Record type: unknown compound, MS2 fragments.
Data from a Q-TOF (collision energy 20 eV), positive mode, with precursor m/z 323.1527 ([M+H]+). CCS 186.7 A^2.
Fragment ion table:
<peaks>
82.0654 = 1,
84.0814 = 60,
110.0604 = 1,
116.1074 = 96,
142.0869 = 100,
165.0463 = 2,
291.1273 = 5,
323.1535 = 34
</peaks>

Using [M+H]+, the arithmetic 323.1527 - 1.0073 gives 322.1454 Da for M.
38 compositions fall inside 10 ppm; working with C17H23ClN2O2 (+1.9 ppm; RDBE 7).
Observed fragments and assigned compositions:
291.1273 C16H20ClN2O+, loss of methanol (CH4O)
142.0869 C7H12NO2+, loss of C10H12ClN
116.1074 C6H14NO+, loss of C11H10ClNO
84.0814 C5H10N+, loss of C12H14ClNO2; tetrahydropyridinium (piperidine type)
For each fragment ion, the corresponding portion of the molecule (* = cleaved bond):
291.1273 *C1CCN(C(=O)NC2CC(c3cccc(Cl)c3)C2)CC1
142.0869 *C(=O)N1CCC(OC)CC1
116.1074 *N1CCC(OC)CC1
84.0814 *C1CCN(*)CC1
Correct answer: COC1CCN(C(=O)NC2CC(c3cccc(Cl)c3)C2)CC1 with formula C17H23ClN2O2
